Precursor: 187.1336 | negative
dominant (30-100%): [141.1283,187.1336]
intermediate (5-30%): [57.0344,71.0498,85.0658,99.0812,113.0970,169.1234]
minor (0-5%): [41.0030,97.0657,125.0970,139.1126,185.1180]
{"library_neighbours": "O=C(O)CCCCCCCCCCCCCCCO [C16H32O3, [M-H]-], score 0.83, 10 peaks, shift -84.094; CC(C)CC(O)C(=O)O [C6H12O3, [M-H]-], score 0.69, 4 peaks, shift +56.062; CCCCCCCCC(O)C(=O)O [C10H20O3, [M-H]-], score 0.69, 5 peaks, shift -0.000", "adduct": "[M-H]-", "neutral_mass": "188.1412", "formula": "C10H20O3", "smiles": "CCCCCC(O)CCCC(=O)O", "name": "5-hydroxydecanoic acid", "instrument": "Orbitrap ID-X, MSn scans merged into one pseudo-MS2", "collision_energy": "stepped or merged NCE 20/30/40/60"}
